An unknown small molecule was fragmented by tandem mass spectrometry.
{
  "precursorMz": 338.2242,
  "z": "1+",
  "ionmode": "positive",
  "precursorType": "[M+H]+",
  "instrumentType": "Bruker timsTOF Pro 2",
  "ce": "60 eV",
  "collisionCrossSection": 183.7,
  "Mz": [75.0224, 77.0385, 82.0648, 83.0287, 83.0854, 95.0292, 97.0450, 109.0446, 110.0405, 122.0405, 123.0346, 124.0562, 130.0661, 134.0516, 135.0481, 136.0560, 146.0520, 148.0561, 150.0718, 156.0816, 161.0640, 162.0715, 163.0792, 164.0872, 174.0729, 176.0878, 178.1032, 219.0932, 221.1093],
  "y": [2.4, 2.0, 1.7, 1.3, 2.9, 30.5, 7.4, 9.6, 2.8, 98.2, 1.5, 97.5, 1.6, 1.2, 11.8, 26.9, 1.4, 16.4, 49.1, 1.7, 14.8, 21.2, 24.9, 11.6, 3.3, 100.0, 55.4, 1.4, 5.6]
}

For [M+H]+ the neutral molecule weighs 338.2242 - 1.0073 = 337.2169.
17 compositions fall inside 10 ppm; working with C18H28FN3O2 (+1.1 ppm; RDBE 6).
Fragments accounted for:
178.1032 C11H13FN+, loss of C7H16N2O2
176.0878 C11H11FN+, loss of C7H18N2O2
163.0792 C10H10FN+, loss of C8H19N2O2
162.0715 C10H9FN+, loss of C8H20N2O2
150.0718 C9H9FN+, loss of C9H20N2O2
136.0560 C8H7FN+, loss of C10H22N2O2
124.0562 C7H7FN+, loss of C11H22N2O2
122.0405 C7H5FN+, loss of C11H24N2O2
95.0292 C6H4F+, loss of C12H25N3O2
We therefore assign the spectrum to C1C(CNC(=O)NC(CO)CC(C)C)CCN1c1ccc(F)cc1, a compound of formula C18H28FN3O2.
